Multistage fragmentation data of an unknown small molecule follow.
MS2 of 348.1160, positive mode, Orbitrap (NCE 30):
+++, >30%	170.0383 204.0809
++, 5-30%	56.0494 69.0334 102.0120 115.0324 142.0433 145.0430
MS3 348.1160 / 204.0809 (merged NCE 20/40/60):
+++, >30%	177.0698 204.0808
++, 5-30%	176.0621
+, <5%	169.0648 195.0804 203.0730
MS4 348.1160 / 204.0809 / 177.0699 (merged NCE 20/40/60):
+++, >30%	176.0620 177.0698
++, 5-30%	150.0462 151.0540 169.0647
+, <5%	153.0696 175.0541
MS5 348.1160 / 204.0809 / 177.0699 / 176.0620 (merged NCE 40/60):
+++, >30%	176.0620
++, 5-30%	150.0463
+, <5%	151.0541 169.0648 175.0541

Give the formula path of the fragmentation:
C20H18N3OS+, minus C5H8N2OS gives C15H10N+, minus CHN gives C14H9+, minus H gives C14H8+
adduct: [M+H]+
formula: C20H17N3OS
smiles: CCC1SC(NN=Cc2c3ccccc3cc3ccccc23)=NC1=O
